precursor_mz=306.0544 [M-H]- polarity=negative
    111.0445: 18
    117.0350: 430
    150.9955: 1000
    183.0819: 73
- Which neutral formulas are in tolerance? C16H9F4NO (-1.1 ppm), C15H14ClNO4 (+1.8 ppm), C13H19ClFNS2 (-4.8 ppm), C7H19FN3O3PS2 (+8.9 ppm); 63 CHNOPSFCl formulas within 10 ppm
- Formula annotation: C15H14ClNO4
- Assign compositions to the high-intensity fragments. 150.9955 C8H4ClO-, 117.0350 C8H5O-
- Identify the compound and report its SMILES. c12ccccc1c(Cl)c(C(=O)NC(C)(C(=O)O)C1CC1)o2
- Instrument: Bruker timsTOF Pro 2
- CE: 40 eV
- Collision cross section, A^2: 174.4
